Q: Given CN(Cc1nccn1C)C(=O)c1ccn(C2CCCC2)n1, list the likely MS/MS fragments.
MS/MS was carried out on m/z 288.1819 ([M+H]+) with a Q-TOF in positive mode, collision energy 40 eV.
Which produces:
mz,intensity,formula
95.0252,15,C4H3N2O+
95.0612,100,C5H7N2+
163.0874,6,C9H11N2O+
189.0776,3,C9H9N4O+
